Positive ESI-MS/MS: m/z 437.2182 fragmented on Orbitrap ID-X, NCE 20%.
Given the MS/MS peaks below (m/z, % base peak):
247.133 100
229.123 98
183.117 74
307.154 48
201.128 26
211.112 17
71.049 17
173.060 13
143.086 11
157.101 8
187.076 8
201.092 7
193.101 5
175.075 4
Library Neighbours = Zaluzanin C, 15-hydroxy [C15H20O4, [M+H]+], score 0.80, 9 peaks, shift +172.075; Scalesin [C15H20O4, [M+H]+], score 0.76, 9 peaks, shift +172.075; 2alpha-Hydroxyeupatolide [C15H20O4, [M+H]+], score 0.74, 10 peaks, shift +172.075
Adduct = [M+H]+
Formula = C23H32O8
Smiles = C=C1C(=O)OC2CC(COC(=O)C(C)C)=C(C(C)CCCOC(C)=O)C(OC(C)=O)C12
Reported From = Eriophyllum lanatum
